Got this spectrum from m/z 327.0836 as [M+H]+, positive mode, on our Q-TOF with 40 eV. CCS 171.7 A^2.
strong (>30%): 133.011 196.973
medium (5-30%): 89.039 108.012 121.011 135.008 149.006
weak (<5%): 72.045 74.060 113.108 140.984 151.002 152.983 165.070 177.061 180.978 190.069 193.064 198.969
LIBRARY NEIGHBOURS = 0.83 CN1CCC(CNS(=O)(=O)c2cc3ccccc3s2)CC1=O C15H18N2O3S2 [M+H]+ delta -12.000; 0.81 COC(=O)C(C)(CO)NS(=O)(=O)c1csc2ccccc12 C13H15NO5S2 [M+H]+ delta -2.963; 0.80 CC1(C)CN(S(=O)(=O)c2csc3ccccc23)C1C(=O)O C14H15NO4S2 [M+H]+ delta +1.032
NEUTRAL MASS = 326.0759
CANDIDATE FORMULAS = C14H15F5OS (-0.2 ppm), C12H18ClF2N2O2P (+0.2 ppm), C14H18N2O3S2 (+1.3 ppm), C14H13ClF2N4O (+5.3 ppm), C14H10F4N4O (-8.4 ppm); 83 CHNOPSFCl formulas within 10 ppm
FORMULA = C14H18N2O3S2
PRECURSOR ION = C14H19N2O3S2+
FRAGMENTS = 196.973 C8H5O2S2+, 152.983 C7H5S2+, 133.011 C8H5S+
SMILES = CCC(NS(=O)(=O)c1cc2ccccc2s1)C(=O)N(C)C
